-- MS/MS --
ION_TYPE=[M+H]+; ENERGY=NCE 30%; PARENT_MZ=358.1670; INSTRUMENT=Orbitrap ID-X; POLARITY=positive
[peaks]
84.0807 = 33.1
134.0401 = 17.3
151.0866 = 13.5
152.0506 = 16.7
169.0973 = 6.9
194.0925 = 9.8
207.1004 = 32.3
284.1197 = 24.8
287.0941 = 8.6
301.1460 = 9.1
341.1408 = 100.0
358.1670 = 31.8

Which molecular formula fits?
C18H20FN5O2
Compound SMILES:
c1c(N2CCCC(N)C2)n(Cc2cc(F)ccc2C#N)c(=O)n(C)c1=O
Name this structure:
Trelagliptin
